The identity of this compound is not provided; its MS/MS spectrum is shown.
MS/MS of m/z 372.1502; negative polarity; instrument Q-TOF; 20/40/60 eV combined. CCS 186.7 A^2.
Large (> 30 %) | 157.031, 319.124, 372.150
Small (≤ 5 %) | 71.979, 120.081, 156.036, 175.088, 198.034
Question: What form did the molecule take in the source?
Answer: [M-H]-
Question: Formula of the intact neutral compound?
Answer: C18H23N5O2S
Question: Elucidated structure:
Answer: CCCn1c(O)nnc1SCC(=O)N(CCC#N)c1cc(C)cc(C)c1
